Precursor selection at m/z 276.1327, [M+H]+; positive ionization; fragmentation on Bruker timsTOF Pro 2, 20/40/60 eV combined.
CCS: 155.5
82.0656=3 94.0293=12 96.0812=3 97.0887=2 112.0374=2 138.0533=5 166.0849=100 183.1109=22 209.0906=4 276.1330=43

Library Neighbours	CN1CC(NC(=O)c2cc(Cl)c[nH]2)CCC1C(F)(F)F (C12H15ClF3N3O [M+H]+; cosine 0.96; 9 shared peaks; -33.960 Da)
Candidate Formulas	C8H18N7O2P (-1.9 ppm), C10H21F3NO2P (-2.8 ppm), C12H16F3N3O (+3.2 ppm), C10H21N5S2 (+5.8 ppm); 17 CHNOPSFCl formulas within 10 ppm
Formula	C12H16F3N3O
Smiles	CN1CC(NC(=O)c2ccc[nH]2)CCC1C(F)(F)F
